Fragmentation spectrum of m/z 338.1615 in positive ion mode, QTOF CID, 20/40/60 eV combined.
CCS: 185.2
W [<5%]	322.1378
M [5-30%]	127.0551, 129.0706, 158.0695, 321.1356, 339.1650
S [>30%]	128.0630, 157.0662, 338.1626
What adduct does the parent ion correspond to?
[M+H]+
What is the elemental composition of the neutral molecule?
C18H19N5O2
Give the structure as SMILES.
Cc1nnc2n1CC(C(N)=O)N(C(=O)c1ccc3c(c1)CCC=C3)C2
